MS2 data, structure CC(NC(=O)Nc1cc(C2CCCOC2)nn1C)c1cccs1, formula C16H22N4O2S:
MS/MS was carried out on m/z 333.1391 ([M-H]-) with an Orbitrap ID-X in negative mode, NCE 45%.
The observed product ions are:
180.1147 100
165.0912 31
44.9980 12
